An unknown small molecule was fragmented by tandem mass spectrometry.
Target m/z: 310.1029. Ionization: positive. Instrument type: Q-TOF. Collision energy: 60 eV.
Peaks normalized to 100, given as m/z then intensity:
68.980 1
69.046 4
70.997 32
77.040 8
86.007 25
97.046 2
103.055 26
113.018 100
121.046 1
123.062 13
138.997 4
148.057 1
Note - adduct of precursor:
[M+H]+
Neutral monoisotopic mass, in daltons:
309.0947
Formula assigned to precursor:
C14H17FN3O2S+
What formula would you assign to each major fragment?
123.062 C8H8F+; 69.046 C3H5N2+
Suggest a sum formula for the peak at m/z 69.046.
C3H5N2+
Determine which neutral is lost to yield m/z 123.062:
C6H9N3O2S
Q: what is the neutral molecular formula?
C14H16FN3O2S
Count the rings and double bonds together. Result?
8
Which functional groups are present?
methoxy; urea; benzene ring; thiazole; aryl fluoride
Give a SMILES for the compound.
COCc1csc(NC(=O)NCCc2ccccc2F)n1
Name:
1-[2-(2-fluorophenyl)ethyl]-3-[4-(methoxymethyl)-1,3-thiazol-2-yl]urea
